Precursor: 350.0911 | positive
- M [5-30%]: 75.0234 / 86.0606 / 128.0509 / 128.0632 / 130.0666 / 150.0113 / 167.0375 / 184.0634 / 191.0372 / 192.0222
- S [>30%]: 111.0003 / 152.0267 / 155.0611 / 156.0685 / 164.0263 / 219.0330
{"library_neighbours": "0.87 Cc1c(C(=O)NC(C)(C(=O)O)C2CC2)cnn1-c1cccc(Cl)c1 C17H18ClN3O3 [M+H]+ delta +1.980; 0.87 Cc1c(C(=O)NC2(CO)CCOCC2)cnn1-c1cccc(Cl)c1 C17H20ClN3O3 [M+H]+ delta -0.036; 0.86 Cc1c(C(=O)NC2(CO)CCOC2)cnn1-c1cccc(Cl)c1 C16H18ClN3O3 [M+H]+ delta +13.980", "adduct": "[M+H]+", "candidate_formulas": "C11H19ClF3N3O2S (-0.1 ppm), C16H16ClN3O4 (+2.5 ppm), C7H12F5N9S (-5.2 ppm); 100 CHNOPSFCl formulas within 10 ppm", "formula": "C16H16ClN3O4", "fragments": "219.0330 C11H8ClN2O+, 156.0685 C10H8N2+, 155.0611 C10H7N2+, 111.0003 C6H4Cl+, 86.0606 C4H8NO+", "rdbe": "10", "groups": "carboxylic acid; amide; benzene ring; morpholine; pyrazole; aryl chloride", "name": "4-[1-(3-chlorophenyl)-5-methyl-1H-pyrazole-4-carbonyl]morpholine-3-carboxylic acid", "smiles": "O1CCN(C(=O)c2cnn(-c3cccc(Cl)c3)c2C)C(C(=O)O)C1", "instrument": "Bruker timsTOF Pro 2", "collision_energy": "60 eV"}
